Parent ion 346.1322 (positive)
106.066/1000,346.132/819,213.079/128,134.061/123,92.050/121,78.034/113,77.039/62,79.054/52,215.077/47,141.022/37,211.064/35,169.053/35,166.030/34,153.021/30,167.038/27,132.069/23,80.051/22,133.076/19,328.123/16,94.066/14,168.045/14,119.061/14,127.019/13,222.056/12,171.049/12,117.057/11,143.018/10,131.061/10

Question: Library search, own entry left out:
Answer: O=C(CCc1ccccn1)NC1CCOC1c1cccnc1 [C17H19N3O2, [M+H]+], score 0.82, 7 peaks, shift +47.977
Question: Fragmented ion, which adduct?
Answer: [M+H]+
Question: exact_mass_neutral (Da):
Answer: 345.1244
Question: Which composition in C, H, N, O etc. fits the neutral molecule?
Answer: C18H20ClN3O2
Question: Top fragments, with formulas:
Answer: 213.079 C10H14ClN2O+, 134.061 C8H8NO+, 106.066 C7H8N+
Question: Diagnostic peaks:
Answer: 77.039 = phenyl
Question: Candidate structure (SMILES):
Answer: O=C(CCc1cccnc1)Nc1cccc(Cl)c1N1CCOCC1
Question: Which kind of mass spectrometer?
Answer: Bruker timsTOF Pro 2
Question: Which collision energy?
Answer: 20/40/60 eV combined
Question: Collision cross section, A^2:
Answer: 176.1
